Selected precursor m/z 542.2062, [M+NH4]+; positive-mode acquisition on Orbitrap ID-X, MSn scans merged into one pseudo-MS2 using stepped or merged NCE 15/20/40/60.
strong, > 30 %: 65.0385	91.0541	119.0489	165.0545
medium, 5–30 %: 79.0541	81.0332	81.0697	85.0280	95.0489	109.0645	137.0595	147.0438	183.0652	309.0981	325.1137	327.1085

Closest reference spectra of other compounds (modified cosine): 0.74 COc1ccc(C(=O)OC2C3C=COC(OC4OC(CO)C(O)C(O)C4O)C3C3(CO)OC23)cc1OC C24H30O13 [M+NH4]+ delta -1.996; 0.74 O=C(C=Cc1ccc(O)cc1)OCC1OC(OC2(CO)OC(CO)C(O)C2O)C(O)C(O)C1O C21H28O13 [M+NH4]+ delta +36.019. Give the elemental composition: C21H32O15. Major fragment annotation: 183.0652 C9H11O4+; 165.0545 C9H9O3+; 147.0438 C9H7O2+; 137.0595 C8H9O2+; 119.0489 C8H7O+; 91.0541 C7H7+; 81.0697 C6H9+; 65.0385 C5H5+. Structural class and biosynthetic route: Terpenoids; Monoterpenoids; Iridoids monoterpenoids. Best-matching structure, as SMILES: OCC1OC(OCC2OC(OC3OC=CC4C(O)C5OC5(CO)C34)C(O)C(O)C2O)C(O)C(O)C1O. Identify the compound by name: Rehmannioside A. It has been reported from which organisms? Rehmannia glutinosa.
